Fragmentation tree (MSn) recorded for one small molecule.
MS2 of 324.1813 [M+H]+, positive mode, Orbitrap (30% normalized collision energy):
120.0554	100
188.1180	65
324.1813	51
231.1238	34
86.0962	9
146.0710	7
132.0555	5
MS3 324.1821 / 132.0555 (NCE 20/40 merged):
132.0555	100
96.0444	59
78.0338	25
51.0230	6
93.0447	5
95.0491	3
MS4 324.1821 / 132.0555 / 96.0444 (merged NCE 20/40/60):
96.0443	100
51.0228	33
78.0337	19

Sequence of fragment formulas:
C18H22N5O+, minus C11H16N2O gives C7H6N3+
Which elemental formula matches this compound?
C18H21N5O
Structure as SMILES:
CC(C)CC(NC(=O)Nc1ccccc1)c1nnc2ccccn12
